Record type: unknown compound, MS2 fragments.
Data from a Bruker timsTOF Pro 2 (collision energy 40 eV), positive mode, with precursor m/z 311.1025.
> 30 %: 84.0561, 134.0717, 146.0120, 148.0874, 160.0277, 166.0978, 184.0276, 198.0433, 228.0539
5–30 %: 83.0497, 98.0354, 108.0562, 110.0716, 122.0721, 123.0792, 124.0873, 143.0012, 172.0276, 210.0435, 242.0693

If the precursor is [M+H]+, then M = 311.1025 - 1.0073 = 310.0952 Da.
Accurate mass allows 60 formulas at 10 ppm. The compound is C12H15ClN6O2 (+2.3 ppm, 8 rings plus double bonds).
Observed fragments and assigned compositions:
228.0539 C9H11ClN3O2+, loss of C3H5N3
198.0433 C8H9ClN3O+, loss of C4H7N3O
184.0276 C7H7ClN3O+, loss of C5H9N3O
166.0978 C8H12N3O+, loss of C4H4ClN3O
160.0277 C5H7ClN3O+, loss of C7H9N3O
148.0874 C8H10N3+, loss of C4H6ClN3O2
146.0120 C4H5ClN3O+, loss of C8H11N3O
134.0717 C7H8N3+, loss of C5H8ClN3O2
84.0561 C3H6N3+, loss of C9H10ClN3O2
Product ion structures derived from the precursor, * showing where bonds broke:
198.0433 *CC(*)CNc1nc(OC)ncc1Cl
184.0276 *C(*)CNc1nc(OC)ncc1Cl
160.0277 *Nc1nc(OC)ncc1Cl
146.0120 *Nc1nc(O*)ncc1Cl
Final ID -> C(Nc1nc(OC)ncc1Cl)C1CCC(c2ncn[nH]2)O1 | C12H15ClN6O2
